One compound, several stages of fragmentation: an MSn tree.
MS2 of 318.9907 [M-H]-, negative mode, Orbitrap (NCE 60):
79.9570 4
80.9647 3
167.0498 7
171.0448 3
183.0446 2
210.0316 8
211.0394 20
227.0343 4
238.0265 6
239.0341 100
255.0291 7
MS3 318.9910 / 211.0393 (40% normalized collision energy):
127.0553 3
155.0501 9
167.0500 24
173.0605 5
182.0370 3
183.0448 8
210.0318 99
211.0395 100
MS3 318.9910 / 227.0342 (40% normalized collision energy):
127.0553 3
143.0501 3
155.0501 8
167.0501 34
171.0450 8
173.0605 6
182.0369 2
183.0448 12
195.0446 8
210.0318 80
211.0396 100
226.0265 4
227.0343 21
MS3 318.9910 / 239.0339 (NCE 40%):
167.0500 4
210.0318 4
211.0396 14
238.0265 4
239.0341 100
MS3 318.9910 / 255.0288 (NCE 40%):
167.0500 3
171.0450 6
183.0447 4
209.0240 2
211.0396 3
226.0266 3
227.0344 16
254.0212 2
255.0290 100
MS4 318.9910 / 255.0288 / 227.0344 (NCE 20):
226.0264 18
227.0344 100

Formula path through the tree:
C14H7O7S-, minus CO4S gives C13H7O3-
C14H7O7S-, minus O3S gives C14H7O4-
Formula: C14H8O7S
Class: Anthracenes / Anthraquinones
Smiles: O=C1c2ccccc2C(=O)c2c1cc(S(=O)(=O)O)c(O)c2O
Name: 3-Alizarinsulfonic acid
